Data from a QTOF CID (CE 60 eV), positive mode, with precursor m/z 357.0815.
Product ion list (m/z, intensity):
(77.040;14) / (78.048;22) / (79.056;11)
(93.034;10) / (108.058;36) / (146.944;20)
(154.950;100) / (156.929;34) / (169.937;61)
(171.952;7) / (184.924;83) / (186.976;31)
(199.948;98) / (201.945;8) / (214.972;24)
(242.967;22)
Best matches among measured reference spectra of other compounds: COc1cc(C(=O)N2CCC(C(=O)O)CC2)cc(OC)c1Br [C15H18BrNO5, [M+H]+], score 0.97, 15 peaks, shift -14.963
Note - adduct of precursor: [M+H]+
What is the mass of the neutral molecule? 356.0736
Which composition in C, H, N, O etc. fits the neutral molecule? C15H21BrN2O3
What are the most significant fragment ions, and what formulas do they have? 199.948 C7H5BrO2+; 169.937 C6H3BrO+; 154.950 C6H4Br+
Peaks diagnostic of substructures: 77.040 = phenyl
Molecular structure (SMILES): CNC1CCN(C(=O)c2cc(OC)c(Br)c(OC)c2)CC1
Identified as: 1-(4-bromo-3,5-dimethoxybenzoyl)-N-methylpiperidin-4-amine
